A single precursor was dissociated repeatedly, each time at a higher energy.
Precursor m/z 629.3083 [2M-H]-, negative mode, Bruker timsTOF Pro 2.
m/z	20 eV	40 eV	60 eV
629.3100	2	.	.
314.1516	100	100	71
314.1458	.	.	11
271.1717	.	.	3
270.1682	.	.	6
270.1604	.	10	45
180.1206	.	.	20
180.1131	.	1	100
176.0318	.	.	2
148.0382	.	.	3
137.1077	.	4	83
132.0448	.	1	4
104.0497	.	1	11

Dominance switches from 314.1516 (C17H20N3O3-) to 180.1131 (C9H14N3O-) across the collision energy range.
{"fragments": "314.1516 C17H20N3O3-; 270.1604 C16H20N3O-; 180.1131 C9H14N3O-; 137.1077 C8H13N2-; 104.0497 C7H6N-", "formula": "C17H21N3O3", "name": "3-{[(3-tert-butyl-1-methyl-1H-pyrazol-5-yl)formamido]methyl}benzoic acid", "smiles": "Cn1nc(C(C)(C)C)cc1C(=O)NCc1cccc(C(=O)O)c1"}
